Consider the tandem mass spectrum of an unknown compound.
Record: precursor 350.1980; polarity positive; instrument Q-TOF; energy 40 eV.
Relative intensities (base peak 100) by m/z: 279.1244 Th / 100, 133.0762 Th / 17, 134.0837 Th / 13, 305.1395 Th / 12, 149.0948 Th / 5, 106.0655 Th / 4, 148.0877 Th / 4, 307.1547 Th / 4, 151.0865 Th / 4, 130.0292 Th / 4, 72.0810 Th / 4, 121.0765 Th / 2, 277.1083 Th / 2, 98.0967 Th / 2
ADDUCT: [M+H]+
FRAGMENTS: 305.1395 C18H17N4O+; 279.1244 C16H15N4O+; 134.0837 C8H10N2+; 133.0762 C8H9N2+; 106.0655 C7H8N+
NEUTRAL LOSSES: C2H7N (dimethylamine or ethylamine) to 305.1395
FORMULA: C20H23N5O
SMILES: CCN1CCN(c2ccc(CNC(=O)c3ccc(C#N)cc3)cn2)CC1
